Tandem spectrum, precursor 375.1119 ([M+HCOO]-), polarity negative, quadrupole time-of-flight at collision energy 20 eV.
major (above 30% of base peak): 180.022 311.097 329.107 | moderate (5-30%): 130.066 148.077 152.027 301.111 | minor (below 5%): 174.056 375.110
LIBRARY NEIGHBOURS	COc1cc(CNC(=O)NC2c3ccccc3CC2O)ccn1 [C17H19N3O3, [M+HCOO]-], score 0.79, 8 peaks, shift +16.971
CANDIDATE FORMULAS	C18H19ClN2O2 (+0.6 ppm), C10H16FN8O2P (+5.8 ppm), C10H24Cl2N6S (-7.0 ppm); 65 CHNOPSFCl formulas within 10 ppm
FORMULA	C18H19ClN2O2
PRECURSOR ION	C19H20ClN2O4-
SMILES	Cc1cc(CNC(=O)NC2c3ccccc3CC2O)ccc1Cl
